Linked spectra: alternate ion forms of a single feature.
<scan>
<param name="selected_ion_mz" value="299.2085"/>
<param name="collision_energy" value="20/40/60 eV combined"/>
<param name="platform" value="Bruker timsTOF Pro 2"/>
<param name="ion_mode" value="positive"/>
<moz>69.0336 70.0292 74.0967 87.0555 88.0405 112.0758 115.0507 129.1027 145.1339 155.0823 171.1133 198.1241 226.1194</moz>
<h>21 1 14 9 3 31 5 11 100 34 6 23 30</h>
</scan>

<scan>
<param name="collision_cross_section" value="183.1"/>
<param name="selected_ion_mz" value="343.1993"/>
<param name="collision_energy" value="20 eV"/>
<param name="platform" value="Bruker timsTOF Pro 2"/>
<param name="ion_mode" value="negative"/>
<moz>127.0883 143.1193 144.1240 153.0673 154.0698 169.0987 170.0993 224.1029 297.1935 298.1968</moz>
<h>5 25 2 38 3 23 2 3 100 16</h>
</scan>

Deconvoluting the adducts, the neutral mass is 298.2012 from 299.2085 as [M+H]+; 298.2011 from 343.1993 as [M+HCOO]-.
Proposed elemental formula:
C14H26N4O3
Peak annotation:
from the [M+HCOO]- precursor, 297.1935 C14H25N4O3-; 169.0987 C8H13N2O2-; 153.0673 C7H9N2O2-; 143.1193 C7H15N2O-; 127.0883 C6H11N2O-
Can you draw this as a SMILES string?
CCC(C)NC(=O)C(C)NC(=O)NCCNC(=O)C1CC1
